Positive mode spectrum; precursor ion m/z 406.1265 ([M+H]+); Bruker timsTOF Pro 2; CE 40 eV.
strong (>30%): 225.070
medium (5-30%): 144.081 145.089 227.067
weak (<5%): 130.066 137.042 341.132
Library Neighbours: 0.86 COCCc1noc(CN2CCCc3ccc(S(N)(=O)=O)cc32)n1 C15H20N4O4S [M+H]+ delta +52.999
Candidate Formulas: C14H25ClFNO9 (-2.4 ppm), C19H23N3O3S2 (+2.8 ppm), C13H17F2N7O6 (-4.0 ppm), C11H22F3N7O2S2 (-9.0 ppm); 157 CHNOPSFCl formulas within 10 ppm
Formula: C19H23N3O3S2
Smiles: CC1Cc2cc(S(N)(=O)=O)ccc2N1CC(=O)N1CCCC1c1cccs1
